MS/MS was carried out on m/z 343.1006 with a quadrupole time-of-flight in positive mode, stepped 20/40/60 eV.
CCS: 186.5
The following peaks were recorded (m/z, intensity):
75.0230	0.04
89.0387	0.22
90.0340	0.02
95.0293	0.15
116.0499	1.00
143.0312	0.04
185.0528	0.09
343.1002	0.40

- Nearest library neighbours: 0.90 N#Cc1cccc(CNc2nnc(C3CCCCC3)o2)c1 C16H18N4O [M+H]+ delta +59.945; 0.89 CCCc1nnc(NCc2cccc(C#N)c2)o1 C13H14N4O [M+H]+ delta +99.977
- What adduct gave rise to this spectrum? [M+H]+
- Which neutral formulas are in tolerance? C17H12F2N4O2 (+1.4 ppm), C22H15ClN2 (+2.8 ppm), C11H20ClF5N2S (-6.6 ppm); 97 CHNOPSFCl formulas within 10 ppm
- Based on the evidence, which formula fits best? C17H12F2N4O2
- Precursor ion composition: C17H13F2N4O2+
- Identify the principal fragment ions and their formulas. 185.0528 C8H7F2N2O+, 143.0312 C7H5F2O+, 116.0499 C8H6N+, 95.0293 C6H4F+, 89.0387 C7H5+
- Substance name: 3-[({5-[3-(difluoromethoxy)phenyl]-1,3,4-oxadiazol-2-yl}amino)methyl]benzonitrile
- Connectivity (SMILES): N#Cc1cccc(CNc2nnc(-c3cccc(OC(F)F)c3)o2)c1
